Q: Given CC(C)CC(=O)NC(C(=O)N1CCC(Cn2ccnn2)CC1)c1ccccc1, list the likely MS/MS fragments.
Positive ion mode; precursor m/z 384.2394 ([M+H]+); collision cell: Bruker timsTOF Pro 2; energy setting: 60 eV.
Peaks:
77.0395|3 / 79.0552|18 / 91.0551|2 / 96.0814|3 / 98.0970|65 / 104.0623|2 / 106.0658|100 / 158.0975|9 / 185.0844|4 / 186.1286|9
Ion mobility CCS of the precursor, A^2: 191.3
